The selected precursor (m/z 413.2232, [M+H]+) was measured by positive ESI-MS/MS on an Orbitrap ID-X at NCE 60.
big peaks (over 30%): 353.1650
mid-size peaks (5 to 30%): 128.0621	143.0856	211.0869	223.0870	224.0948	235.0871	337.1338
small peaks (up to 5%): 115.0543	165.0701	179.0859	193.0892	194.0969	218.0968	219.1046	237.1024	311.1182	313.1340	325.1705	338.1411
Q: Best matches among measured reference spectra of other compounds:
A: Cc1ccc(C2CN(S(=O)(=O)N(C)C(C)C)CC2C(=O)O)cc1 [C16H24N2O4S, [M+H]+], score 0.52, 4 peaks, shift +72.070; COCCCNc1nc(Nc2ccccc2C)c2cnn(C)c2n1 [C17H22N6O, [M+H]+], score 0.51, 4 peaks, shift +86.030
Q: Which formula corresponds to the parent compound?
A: C27H28N2O2
Q: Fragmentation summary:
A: 353.1650 C24H21N2O+, 337.1338 C23H17N2O+, 311.1182 C21H15N2O+, 235.0871 C15H11N2O+, 211.0869 C13H11N2O+, 143.0856 C11H11+, 128.0621 C10H8+
Q: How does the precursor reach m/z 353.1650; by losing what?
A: C3H8O
Q: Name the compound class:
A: Phenylbenzimidazoles
Q: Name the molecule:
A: (E)-LHF-535
Q: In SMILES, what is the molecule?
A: CC(C)Oc1ccc(-n2cnc3cc(C=Cc4ccc(C(C)(C)O)cc4)ccc32)cc1
